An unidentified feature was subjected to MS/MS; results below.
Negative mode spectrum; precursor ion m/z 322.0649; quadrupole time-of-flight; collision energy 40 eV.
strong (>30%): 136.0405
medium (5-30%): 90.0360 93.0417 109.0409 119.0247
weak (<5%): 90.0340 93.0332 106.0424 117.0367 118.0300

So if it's [M-H]-, the molecule itself is 322.0649 + 1.0073 = 323.0722 Da.
formula_candidates=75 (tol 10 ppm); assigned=C14H11F2N3O4; error=+1.3 ppm; rdbe=10
Observed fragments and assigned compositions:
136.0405 C7H6NO2-, loss of C7H4F2N2O2
119.0247 C6H3N2O-, loss of C8H7F2NO3
118.0300 C7H4NO-, loss of C7H6F2N2O3
109.0409 C5H5N2O-, loss of C9H5F2NO3
90.0340 C6H4N-, loss of C8H6F2N2O4
Here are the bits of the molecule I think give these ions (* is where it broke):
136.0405 *Cc1ccccc1[N+](=O)[O-]
119.0247 *C(=O)Nc1ncccc1*
118.0300 *Cc1ccccc1[N+](*)=O
109.0409 *Nc1ncccc1O*
Pretty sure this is FC(F)Oc1cccnc1NC(=O)Cc1ccccc1[N+](=O)[O-] - formula checks out as C14H11F2N3O4.
